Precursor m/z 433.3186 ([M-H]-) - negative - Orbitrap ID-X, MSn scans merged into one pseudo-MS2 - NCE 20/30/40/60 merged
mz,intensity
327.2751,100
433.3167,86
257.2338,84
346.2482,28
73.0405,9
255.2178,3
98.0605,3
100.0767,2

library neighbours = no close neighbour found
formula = C24H42N4O3
fragments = 327.2751 C17H35N4O2-, 257.2338 C13H29N4O-, 255.2178 C13H27N4O-
rdbe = 6
class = Organic acids and derivatives > Carboxylic acids and derivatives > Amino acids, peptides, and analogues
smiles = CCCC(=O)NC(Cc1ccc(O)cc1)C(=O)NCCCCCCCNCCCCN
name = Philanthotoxin-74
